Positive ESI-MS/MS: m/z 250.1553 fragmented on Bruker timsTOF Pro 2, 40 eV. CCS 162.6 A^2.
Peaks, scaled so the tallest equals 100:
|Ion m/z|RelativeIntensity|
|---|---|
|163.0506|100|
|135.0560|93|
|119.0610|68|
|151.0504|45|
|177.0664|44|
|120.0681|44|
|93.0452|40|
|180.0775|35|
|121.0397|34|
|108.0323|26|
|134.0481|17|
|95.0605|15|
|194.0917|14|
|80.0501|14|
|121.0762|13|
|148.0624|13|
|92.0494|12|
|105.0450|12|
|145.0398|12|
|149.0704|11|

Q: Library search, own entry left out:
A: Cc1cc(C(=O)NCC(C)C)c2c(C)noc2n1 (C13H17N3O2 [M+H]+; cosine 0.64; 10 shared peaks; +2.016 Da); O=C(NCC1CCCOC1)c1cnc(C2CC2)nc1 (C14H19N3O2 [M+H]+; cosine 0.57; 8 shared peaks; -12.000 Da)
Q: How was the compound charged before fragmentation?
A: [M+H]+
Q: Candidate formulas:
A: C13H19N3O2 (+1.2 ppm), C10H20FN3O3 (-3.4 ppm), C8H20ClN7 (+4.6 ppm), C11H24NO3P (-5.4 ppm), C12H24ClNO2 (-6.2 ppm)
Q: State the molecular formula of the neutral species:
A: C13H19N3O2
Q: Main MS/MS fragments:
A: 177.0664 C9H9N2O2+; 163.0506 C8H7N2O2+; 151.0504 C7H7N2O2+; 135.0560 C7H7N2O+; 119.0610 C7H7N2+
Q: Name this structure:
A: 5-[(1-cyclopropylpropan-2-yl)amino]-2-methoxypyridine-3-carboxamide
Q: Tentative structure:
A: COc1ncc(NC(C)CC2CC2)cc1C(N)=O
